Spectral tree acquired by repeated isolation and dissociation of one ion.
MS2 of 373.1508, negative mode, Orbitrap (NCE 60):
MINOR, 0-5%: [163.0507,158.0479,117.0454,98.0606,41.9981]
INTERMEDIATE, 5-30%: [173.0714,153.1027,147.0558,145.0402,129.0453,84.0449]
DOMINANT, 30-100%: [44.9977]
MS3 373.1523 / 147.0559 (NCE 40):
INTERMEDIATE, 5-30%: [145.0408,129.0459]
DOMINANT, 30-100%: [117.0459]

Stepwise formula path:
C18H21N4O5-, minus C10H14N2O4 gives C8H7N2O-
1. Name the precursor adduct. [M+HCOO]-
2. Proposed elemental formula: C17H20N4O3
3. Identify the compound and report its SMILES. O=C1CC(C(=O)N2CCN(C(=O)C3CC3)CC2)c2cccnc2N1
